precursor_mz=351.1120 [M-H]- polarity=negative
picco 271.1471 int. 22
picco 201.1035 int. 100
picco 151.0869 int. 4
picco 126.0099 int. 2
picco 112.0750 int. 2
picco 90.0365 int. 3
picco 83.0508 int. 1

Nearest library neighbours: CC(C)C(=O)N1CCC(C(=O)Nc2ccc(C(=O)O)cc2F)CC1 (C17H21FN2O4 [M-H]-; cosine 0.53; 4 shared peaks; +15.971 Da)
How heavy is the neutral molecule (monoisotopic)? 352.1190
Formulas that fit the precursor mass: C17H21ClN2O4 (+0.8 ppm), C9H19F3N4O7 (-3.7 ppm), C10H18ClFN8O3 (+5.2 ppm), C8H20ClF3N8S (+5.8 ppm), C15H20ClF3N2O2 (+7.8 ppm); 88 CHNOPSFCl formulas within 10 ppm
Give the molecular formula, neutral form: C17H21ClN2O4
Exercise: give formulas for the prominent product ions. 271.1471 C16H19N2O2-, 201.1035 C12H13N2O-, 151.0869 C8H11N2O-, 90.0365 C6H4N-
Canonical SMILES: CCCC(=O)N1CCCC(C(=O)Nc2ccc(Cl)c(C(=O)O)c2)C1
Which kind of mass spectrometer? Bruker timsTOF Pro 2
CE: 40 eV
CCS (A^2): 187.2
